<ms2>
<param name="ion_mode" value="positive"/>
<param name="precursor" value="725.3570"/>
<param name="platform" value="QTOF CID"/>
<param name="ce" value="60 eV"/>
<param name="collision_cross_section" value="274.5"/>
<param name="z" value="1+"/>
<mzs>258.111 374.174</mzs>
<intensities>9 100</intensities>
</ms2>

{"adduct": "[2M+Na]+", "formula": "C22H25NO3", "precursor_ion": "C44H50N2NaO6+", "fragments": "258.111 C13H17NNaO3+", "groups": "amide; benzene ring", "smiles": "c1cccc2c1CCC2N(Cc1ccc(C)cc1)C(=O)C1COCCO1"}
